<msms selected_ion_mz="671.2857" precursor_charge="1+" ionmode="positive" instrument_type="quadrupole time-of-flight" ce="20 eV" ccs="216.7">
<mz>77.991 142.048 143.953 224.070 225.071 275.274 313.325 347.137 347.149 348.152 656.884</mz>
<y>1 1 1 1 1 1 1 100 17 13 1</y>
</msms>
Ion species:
[2M+Na]+
State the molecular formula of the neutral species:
C16H21FN2O4
Proposed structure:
COc1ccc(F)c(C(=O)N2CC3OCCN(C)C3C2)c1OC
